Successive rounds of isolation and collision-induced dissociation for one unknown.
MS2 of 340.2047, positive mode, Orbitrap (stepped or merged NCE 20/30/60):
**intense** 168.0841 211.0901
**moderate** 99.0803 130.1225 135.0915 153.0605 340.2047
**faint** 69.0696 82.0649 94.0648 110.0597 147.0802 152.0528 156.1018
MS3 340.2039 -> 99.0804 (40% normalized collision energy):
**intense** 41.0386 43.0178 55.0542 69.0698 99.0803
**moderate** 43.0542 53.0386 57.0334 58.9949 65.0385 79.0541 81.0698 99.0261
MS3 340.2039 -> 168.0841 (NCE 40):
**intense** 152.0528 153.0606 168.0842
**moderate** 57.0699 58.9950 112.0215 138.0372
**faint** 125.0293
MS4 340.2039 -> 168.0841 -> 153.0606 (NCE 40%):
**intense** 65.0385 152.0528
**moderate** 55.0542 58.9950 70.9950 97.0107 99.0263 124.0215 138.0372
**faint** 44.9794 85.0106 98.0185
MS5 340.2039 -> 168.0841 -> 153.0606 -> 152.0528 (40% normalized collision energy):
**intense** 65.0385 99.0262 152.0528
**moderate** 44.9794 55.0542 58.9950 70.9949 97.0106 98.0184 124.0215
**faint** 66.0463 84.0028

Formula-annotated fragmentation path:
C17H30N3O2S+ -(C11H19N3OS)-> C6H11O+
C17H30N3O2S+ -(C8H16N2O2)-> C9H14NS+ -(CH3)-> C8H11NS+ -(H)-> C8H10NS+
Question: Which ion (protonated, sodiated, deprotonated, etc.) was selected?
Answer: [M+H]+
Question: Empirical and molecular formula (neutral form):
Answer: C17H29N3O2S
Question: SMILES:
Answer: CC(NC(=O)N(C)CC1CCOCC1)c1nc(C(C)(C)C)cs1
